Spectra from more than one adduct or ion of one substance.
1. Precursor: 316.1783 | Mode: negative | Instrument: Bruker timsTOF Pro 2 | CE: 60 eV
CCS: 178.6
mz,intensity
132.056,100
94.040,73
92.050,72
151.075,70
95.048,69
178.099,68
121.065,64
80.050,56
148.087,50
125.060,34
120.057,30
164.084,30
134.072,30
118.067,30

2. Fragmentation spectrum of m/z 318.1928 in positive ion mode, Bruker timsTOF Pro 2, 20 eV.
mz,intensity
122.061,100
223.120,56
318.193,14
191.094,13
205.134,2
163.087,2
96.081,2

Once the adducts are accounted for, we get 317.1856 from 316.1783 as [M-H]-; 317.1855 from 318.1928 as [M+H]+.
{"formula": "C16H23N5O2", "fragments": "from the [M+H]+ precursor, 223.120 C10H15N4O2+, 191.094 C9H11N4O+, 122.061 C7H8NO+", "name": "1-(1,5-dimethyl-1H-pyrrole-2-carbonyl)-2-[3-(methoxymethyl)-1H-1,2,4-triazol-5-yl]piperidine", "smiles": "COCc1n[nH]c(C2CCCCN2C(=O)c2ccc(C)n2C)n1"}
